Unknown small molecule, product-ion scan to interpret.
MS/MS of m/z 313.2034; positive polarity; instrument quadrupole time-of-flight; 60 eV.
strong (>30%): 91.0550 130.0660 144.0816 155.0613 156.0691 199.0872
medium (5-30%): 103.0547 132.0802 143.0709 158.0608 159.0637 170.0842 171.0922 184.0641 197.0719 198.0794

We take [M+H]+, so the intact neutral weighs 313.2034 - 1.0073 = 312.1961 Da.
Formula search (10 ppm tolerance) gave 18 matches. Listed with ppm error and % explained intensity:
C18H24N4O +3.6 ppm, 87%
C8H22F2N10O +4.8 ppm, 55%
C11H21FN10 +8.5 ppm, 63%
m/z 184.0641 fits C18H24N4O (as C11H8N2O+) and rules out C11H21FN10.
C18H24N4O was retained as the molecular formula: +3.6 ppm, RDBE 9, best fragment agreement.
Reading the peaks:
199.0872 C12H11N2O+, loss of C6H14N2
198.0794 C12H10N2O+, loss of C6H15N2
197.0719 C12H9N2O+, loss of C6H16N2
184.0641 C11H8N2O+, loss of C7H17N2
171.0922 C11H11N2+, loss of C7H14N2O
170.0842 C11H10N2+, loss of C7H15N2O
156.0691 C10H8N2+, loss of C8H17N2O
155.0613 C10H7N2+, loss of C8H18N2O
91.0550 C7H7+, loss of C11H18N4O
Substructures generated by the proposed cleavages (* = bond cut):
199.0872 *C(=O)c1cnn(-c2ccccc2C)c1C
198.0794 *C(=O)c1cnn(-c2ccccc2C)c1C
197.0719 *C(=O)c1cnn(-c2ccccc2C)c1C
171.0922 *c1cnn(-c2ccccc2C)c1C
Answer: C18H24N4O, Cc1c(C(=O)N(C)C2CCNCC2)cnn1-c1ccccc1C
